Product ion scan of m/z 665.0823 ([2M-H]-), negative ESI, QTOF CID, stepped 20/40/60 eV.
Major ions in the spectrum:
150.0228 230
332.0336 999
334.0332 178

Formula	C13H16ClNO5S
Precursor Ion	C26H31Cl2N2O10S2-
Fragments	150.0228 C4H8NO3S-
Name	4-[2-(3-chlorophenyl)ethanesulfonyl]morpholine-2-carboxylic acid
Smiles	O=C(O)C1CN(S(=O)(=O)CCc2cccc(Cl)c2)CCO1
